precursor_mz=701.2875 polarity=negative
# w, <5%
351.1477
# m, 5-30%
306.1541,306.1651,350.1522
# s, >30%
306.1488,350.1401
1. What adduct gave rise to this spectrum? [2M-H]-
2. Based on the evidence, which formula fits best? C21H21NO4
3. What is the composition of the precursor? C42H41N2O8-
4. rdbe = 12
5. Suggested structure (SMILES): C1C(C(=O)O)c2ccccc2N1C(=O)c1ccc(C2CCOCC2)cc1
6. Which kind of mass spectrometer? Bruker timsTOF Pro 2
7. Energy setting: 20 eV
8. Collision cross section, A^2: 262.8
